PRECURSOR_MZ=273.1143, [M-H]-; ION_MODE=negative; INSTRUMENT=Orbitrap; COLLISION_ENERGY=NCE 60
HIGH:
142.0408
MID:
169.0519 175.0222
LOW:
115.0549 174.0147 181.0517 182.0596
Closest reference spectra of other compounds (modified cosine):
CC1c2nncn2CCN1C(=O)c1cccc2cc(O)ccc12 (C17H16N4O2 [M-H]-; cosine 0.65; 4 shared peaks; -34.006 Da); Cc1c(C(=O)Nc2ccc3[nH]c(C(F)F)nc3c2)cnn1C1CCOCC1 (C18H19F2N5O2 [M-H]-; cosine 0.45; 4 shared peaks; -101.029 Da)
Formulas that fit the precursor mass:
C11H21F3O2S (+0.5 ppm), C17H14N4 (-1.0 ppm), C16H18O4 (+3.9 ppm); 12 CHNOPSFCl formulas within 5 ppm
Which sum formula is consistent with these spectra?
C17H14N4
Groups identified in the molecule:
nitrile, benzene ring, pyrimidine
Candidate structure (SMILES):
N#Cc1ccc2ncnc(NCCc3ccccc3)c2c1
Can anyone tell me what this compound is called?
Senexin A
